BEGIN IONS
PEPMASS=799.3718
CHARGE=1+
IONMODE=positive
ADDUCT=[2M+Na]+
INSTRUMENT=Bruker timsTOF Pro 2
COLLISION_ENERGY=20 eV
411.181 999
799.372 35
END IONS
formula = C23H24N4O2
